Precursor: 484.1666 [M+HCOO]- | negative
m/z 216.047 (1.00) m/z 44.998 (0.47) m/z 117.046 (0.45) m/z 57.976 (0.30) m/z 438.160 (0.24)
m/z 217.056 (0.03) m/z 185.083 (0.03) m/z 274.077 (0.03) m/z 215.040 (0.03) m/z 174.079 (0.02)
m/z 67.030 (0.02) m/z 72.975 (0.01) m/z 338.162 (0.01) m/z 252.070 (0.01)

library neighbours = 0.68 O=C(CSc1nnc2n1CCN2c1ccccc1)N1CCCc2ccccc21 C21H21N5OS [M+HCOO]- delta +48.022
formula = C22H25N5O3S
smiles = COc1ccc(CCNC(=O)CSc2nnc3n2CCN3c2ccccc2)cc1OC
instrument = Orbitrap ID-X, MSn scans merged into one pseudo-MS2
collision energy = merged NCE 15/20/40/60
